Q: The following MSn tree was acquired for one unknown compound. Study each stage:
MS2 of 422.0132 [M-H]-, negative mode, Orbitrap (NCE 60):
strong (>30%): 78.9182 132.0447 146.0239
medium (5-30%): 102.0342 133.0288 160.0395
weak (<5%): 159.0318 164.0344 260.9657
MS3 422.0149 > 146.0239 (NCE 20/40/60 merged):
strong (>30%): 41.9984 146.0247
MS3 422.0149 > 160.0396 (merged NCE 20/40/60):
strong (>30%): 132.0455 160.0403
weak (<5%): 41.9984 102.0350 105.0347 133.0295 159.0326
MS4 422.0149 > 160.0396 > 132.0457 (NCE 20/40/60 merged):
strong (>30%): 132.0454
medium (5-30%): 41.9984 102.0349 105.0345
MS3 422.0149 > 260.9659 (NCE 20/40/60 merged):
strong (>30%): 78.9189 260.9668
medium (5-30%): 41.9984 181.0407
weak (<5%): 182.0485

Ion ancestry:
C20H13BrN3O3- -(C12H9BrN2O)-> C8H4NO2-
C20H13BrN3O3- -(C11H7BrN2O)-> C9H6NO2- -(CO)-> C8H6NO-
C20H13BrN3O3- -(C9H7NO2)-> C11H6BrN2O-
{"formula": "C20H14BrN3O3", "smiles": "Cc1cc(NC(=O)CN2C(=O)c3ccccc3C2=O)c2cc(Br)ccc2n1"}
